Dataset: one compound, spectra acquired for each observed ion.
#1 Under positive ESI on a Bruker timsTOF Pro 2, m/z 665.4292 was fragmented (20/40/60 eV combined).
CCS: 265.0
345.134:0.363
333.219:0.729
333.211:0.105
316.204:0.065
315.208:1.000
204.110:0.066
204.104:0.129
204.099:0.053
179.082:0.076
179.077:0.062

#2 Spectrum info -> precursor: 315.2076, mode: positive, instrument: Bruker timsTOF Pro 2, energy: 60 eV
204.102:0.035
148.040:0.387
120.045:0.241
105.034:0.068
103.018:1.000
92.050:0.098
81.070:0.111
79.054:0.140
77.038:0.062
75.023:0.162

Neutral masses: 332.2110 from 665.4292 as [2M+H]+, 332.2109 from 315.2076 as [M+H-H2O]+.
Predicted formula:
C19H28N2O3
Which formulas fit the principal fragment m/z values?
from the [M+H-H2O]+ precursor, 148.040 C8H6NO2+; 120.045 C7H6NO+; 103.018 C7H3O+; 79.054 C6H7+; 75.023 C6H3+
2D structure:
CN(CC1(O)CCCC1)C(=O)c1ccc(C(=O)NC(C)(C)C)cc1
Name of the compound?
N4-tert-butyl-N1-[(1-hydroxycyclopentyl)methyl]-N1-methylbenzene-1,4-dicarboxamide
